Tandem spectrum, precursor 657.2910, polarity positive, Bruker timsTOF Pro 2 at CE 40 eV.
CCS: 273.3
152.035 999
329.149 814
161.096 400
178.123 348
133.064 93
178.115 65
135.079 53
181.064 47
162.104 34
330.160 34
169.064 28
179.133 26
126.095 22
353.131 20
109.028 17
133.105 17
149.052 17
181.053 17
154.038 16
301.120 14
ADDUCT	[2M+H]+
NEUTRAL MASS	328.1423
FORMULA	C18H20N2O4
FRAGMENTS	329.149 C18H21N2O4+, 178.123 C11H16NO+, 161.096 C11H13O+, 152.035 C7H6NO3+, 133.064 C9H9O+
NAME	N-[(1R,2S)-2-(4-ethoxyphenyl)cyclopropyl]-4-methoxy-6-oxo-1,6-dihydropyridine-3-carboxamide
SMILES	CCOc1ccc(C2CC2NC(=O)c2c[nH]c(=O)cc2OC)cc1
